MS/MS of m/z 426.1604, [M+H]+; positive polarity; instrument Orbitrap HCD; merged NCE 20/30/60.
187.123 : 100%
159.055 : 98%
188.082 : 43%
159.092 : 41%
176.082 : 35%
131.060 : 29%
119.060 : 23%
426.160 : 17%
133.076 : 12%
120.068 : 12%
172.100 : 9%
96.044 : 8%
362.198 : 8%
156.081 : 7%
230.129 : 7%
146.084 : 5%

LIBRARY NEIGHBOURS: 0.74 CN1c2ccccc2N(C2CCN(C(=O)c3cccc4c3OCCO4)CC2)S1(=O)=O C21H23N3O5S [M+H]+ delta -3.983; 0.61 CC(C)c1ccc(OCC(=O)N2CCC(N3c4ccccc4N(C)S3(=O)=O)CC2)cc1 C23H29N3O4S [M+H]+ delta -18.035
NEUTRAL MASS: 425.1522
CANDIDATE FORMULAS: C15H29Cl2N7OS (0.0 ppm), C21H23N5O3S (+2.3 ppm), C19H25F2N5S2 (+2.8 ppm), C14H31F3N3O2PS2 (-3.8 ppm); 89 CHNOPSFCl formulas within 5 ppm
FORMULA: C21H23N5O3S
SMILES: Cc1nc2ccccn2c1C(=O)N1CCC(N2c3ccccc3N(C)S2(=O)=O)CC1
